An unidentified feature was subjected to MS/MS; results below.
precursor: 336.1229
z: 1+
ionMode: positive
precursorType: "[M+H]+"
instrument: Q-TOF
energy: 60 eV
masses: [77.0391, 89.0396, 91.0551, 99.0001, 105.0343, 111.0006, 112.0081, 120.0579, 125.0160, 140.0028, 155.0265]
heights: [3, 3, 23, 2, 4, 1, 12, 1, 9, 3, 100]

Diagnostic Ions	125.0160 = chlorobenzyl, 91.0551 = benzyl/tropylium, 77.0391 = phenyl
Formula	C15H18ClN5O2
Groups	amide; methoxy; tertiary amine; benzene ring; pyrrolidine; aryl chloride
Smiles	COc1ccc(CN2CCC(n3cc(C(N)=O)nn3)C2)c(Cl)c1
Name	1-{1-[(2-chloro-4-methoxyphenyl)methyl]pyrrolidin-3-yl}-1H-1,2,3-triazole-4-carboxamide
